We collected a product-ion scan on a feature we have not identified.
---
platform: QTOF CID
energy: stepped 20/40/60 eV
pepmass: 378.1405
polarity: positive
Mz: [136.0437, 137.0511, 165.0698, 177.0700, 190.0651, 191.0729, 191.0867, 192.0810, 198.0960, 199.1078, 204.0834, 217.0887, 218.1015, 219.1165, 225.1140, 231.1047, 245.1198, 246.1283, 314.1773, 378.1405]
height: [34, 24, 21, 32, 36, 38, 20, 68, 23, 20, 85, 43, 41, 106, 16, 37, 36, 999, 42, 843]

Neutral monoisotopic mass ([M+H]+): 378.1405 - 1.0073 = 377.1332 Da
formula_candidates=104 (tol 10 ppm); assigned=C17H20FN5O2S; error=+2.8 ppm; rdbe=10
Interpreting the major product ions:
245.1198 C13H14FN4+, loss of C4H7NO2S
231.1047 C12H12FN4+, loss of C5H9NO2S
217.0887 C11H10FN4+, loss of C6H11NO2S
191.0729 C9H8FN4+, loss of C8H13NO2S
Final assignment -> 3-cyano-N-(4-fluoro-3-{5H,6H,7H,8H,9H-[1,2,4]triazolo[4,3-a]azepin-3-yl}phenyl)propane-1-sulfonamide, C17H20FN5O2S, N#CCCCS(=O)(=O)Nc1ccc(F)c(-c2nnc3n2CCCCC3)c1
